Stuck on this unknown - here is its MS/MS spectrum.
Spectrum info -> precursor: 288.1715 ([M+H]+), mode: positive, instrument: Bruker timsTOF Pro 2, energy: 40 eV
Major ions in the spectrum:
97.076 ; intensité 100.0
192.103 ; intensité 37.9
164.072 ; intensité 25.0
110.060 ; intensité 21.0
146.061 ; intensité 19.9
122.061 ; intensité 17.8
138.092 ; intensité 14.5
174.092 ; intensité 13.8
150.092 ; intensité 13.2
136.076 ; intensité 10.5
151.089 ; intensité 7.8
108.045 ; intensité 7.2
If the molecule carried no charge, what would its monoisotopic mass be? 287.1634. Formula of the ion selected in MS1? C16H22N3O2+. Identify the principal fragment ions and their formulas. 192.103 C11H14NO2+; 164.072 C9H10NO2+; 97.076 C5H9N2+. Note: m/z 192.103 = C11H14NO2+. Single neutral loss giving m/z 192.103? C5H8N2. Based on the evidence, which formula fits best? C16H21N3O2. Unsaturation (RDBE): 8. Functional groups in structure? amide, benzene ring, pyrazole. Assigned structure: CCOc1ccc(NC(=O)CCn2nc(C)cc2C)cc1.
